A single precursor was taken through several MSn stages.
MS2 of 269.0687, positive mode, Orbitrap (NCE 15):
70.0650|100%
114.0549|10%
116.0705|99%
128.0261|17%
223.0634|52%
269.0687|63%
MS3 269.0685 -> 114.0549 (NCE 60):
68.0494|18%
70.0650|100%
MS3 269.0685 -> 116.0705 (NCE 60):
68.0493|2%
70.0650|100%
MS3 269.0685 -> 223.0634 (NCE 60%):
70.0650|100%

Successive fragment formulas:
C12H14ClN2O3+ -(C7H6ClNO)-> C5H8NO2+
C12H14ClN2O3+ -(C7H4ClNO)-> C5H10NO2+
C12H14ClN2O3+ -(CH2O2)-> C11H12ClN2O+
ADDUCT: [M+H]+
FORMULA: C12H13ClN2O3
SMILES: O=C(O)C1CCCN1C(=O)Nc1cccc(Cl)c1
